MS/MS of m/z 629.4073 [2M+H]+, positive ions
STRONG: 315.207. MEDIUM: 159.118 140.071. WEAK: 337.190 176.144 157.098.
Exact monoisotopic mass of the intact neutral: 314.1994
Determine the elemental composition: C19H26N2O2
Note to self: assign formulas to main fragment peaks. 315.207 C19H27N2O2+; 159.118 C12H15+; 140.071 C7H10NO2+
What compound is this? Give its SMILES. Cc1ccc(C2CCCN2C(=O)C2CCN(C)C(=O)C2)cc1C
Compound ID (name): 4-[2-(3,4-dimethylphenyl)pyrrolidine-1-carbonyl]-1-methylpiperidin-2-one
Which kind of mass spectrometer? Bruker timsTOF Pro 2
Collision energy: 40 eV
CCS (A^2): 247.2
